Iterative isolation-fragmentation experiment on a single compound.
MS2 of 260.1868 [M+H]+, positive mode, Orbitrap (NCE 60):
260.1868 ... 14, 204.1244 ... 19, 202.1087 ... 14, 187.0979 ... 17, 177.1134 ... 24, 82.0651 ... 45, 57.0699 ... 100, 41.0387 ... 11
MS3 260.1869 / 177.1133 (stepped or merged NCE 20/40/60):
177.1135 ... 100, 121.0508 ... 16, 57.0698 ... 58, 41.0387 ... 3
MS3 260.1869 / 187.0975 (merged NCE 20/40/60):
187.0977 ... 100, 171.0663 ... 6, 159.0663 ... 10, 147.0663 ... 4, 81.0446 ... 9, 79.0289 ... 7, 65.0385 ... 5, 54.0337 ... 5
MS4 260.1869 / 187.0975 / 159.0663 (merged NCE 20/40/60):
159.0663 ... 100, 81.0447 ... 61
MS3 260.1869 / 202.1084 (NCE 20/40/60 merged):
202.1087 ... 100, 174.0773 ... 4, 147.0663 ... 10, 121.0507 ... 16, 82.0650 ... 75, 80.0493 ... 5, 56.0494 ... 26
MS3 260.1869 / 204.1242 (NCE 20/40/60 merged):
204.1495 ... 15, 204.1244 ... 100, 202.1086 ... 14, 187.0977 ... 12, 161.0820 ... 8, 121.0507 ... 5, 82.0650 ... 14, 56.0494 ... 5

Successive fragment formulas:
C14H22N5+, minus C5H9N gives C9H13N4+
C14H22N5+, minus C4H11N gives C10H11N4+, minus C2H4 gives C8H7N4+
C14H22N5+, minus C4H10 gives C10H12N5+
C14H22N5+, minus C4H8 gives C10H14N5+
formula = C14H21N5
smiles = CC(C)(C)c1ccc2nnc(C3CCNCC3)n2n1
